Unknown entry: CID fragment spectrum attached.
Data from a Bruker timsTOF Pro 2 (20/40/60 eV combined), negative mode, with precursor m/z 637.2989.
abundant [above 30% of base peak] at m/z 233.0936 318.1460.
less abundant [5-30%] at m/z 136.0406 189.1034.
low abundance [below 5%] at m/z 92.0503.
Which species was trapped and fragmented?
[2M-H]-
Which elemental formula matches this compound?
C16H21N3O4
What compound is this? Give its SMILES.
CC(C)NC(=O)N1CCCC1C(=O)Nc1cccc(C(=O)O)c1
